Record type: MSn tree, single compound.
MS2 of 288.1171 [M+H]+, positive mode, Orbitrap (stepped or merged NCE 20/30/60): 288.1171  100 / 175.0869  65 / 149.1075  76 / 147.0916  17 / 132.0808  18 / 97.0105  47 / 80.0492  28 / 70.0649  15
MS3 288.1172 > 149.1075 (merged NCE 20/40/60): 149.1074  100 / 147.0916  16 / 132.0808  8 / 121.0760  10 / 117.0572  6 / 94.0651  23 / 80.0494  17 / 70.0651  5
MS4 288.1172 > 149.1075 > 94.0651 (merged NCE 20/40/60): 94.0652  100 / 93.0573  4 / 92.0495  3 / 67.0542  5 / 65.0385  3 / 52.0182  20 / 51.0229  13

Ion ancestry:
C15H18N3OS+ -(C6H5NOS)-> C9H13N2+ -(C3H5N)-> C6H8N+
Q: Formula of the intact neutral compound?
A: C15H17N3OS
Q: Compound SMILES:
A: O=C(NCc1ccsc1)N1CCCC1c1cccnc1
